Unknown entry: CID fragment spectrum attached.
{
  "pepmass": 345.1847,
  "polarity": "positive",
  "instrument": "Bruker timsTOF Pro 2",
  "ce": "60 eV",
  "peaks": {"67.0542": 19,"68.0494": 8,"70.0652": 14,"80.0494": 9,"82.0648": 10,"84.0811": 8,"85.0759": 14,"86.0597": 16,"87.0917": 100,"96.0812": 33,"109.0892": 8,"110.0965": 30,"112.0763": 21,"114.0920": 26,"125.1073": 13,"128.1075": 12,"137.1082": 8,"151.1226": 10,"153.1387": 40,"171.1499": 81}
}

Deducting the [M+H]+ adduct from the precursor gives 345.1847 - 1.0073 = 344.1774 Da.
Taking C16H28N2O4S from the 50 candidates at 10 ppm (+1.3 ppm error, RDBE 4).
Annotated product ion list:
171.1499 C9H19N2O+, loss of C7H10O3S
153.1387 C9H17N2+, loss of C7H12O4S
114.0920 C6H12NO+, loss of C10H17NO3S
112.0763 C6H10NO+, loss of C10H19NO3S
110.0965 C7H12N+, loss of C9H17NO4S
96.0812 C6H10N+, loss of C10H19NO4S
87.0917 C4H11N2+, loss of C12H18O4S
Matched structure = 2-(cyclopentanesulfonyl)-1-[4-(2-hydroxycyclopentyl)piperazin-1-yl]ethan-1-one, C16H28N2O4S, C1CN(C(=O)CS(=O)(=O)C2CCCC2)CCN1C1CCCC1O
